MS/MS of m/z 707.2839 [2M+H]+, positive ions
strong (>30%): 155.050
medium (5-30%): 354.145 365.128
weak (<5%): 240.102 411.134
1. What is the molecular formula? C19H19N3O4
2. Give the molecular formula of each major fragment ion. 354.145 C19H20N3O4+, 155.050 C11H7O+
3. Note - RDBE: 12
4. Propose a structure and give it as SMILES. COCc1nc(C2COCCN2C(=O)c2cccc3ccccc23)no1
5. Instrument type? Bruker timsTOF Pro 2
6. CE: 40 eV
7. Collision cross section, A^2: 263.1
